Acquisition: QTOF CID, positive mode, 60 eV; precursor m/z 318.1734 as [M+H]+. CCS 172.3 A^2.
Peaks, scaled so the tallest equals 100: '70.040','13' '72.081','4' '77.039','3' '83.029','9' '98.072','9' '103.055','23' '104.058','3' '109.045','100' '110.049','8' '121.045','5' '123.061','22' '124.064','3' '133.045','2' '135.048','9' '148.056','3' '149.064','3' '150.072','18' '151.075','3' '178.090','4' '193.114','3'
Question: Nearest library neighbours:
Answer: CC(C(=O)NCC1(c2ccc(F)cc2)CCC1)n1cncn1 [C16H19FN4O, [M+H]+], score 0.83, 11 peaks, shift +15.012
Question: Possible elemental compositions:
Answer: C15H27NO4S (+0.1 ppm), C16H20FN5O (+2.9 ppm), C12H26ClF2N3O2 (-6.4 ppm), C11H20F5N5 (+7.1 ppm); 23 CHNOPSFCl formulas within 10 ppm
Question: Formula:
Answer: C16H20FN5O
Question: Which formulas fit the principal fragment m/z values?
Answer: 150.072 C9H9FN+, 123.061 C8H8F+, 109.045 C7H6F+, 103.055 C8H7+, 70.040 C2H4N3+
Question: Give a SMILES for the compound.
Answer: CCn1nncc1CN1CCN(Cc2cccc(F)c2)C(=O)C1
